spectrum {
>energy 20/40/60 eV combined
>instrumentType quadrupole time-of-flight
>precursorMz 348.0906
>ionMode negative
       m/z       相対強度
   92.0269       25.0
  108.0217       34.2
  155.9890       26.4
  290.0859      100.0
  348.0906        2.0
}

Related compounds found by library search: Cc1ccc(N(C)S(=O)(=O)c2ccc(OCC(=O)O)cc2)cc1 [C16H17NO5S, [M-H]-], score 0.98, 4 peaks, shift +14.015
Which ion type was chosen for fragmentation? [M-H]-
What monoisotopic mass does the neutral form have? 349.0984
Candidate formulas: C17H19NO5S (-1.5 ppm), C9H21ClFN5O4S (-2.3 ppm), C14H20FNO6S (-4.8 ppm), C8H15F4N7O2S (+9.9 ppm); 85 CHNOPSFCl formulas within 10 ppm
MolecularFormula: C17H19NO5S
What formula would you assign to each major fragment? 290.0859 C15H16NO3S-; 155.9890 C6H4O3S-; 92.0269 C6H4O-
Q: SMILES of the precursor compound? Cc1ccc(C)c(N(C)S(=O)(=O)c2ccc(OCC(=O)O)cc2)c1
